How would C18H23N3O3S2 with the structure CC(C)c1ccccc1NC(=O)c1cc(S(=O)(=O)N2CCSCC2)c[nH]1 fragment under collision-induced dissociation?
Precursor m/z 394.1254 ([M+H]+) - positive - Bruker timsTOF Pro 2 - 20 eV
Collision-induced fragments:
291.081 [999] (C14H15N2O3S+) / 166.000 [635] (C4H8NO2S2+) / 394.126 [631] (C18H24N3O3S2+) / 104.054 [170] (C4H10NS+) / 352.080 [155] (C15H18N3O3S2+) / 233.042 [150] / 259.021 [143] / 249.034 [141] (C11H9N2O3S+) / 227.119 [89] (C14H15N2O+) / 102.038 [53] (C4H8NS+) / 211.124 [50] (C14H15N2+) / 330.164 [37]
Collision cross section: 202.1
